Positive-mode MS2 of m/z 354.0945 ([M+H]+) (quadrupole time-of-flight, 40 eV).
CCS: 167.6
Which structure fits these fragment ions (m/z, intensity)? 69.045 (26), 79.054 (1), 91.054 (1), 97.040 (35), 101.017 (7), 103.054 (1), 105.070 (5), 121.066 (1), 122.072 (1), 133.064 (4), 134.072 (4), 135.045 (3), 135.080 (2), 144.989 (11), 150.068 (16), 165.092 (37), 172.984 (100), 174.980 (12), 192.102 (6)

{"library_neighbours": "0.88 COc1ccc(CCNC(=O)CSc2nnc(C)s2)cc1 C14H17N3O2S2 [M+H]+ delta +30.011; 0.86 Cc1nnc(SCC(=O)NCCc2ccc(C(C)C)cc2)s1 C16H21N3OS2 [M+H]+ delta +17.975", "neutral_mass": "353.0868", "formula": "C15H19N3O3S2", "fragments": "192.102 C11H14NO2+; 172.984 C5H5N2OS2+; 165.092 C10H13O2+; 144.989 C4H5N2S2+; 101.017 C3H5N2S+", "smiles": "COc1ccc(CCNC(=O)CSc2nnc(C)s2)cc1OC"}
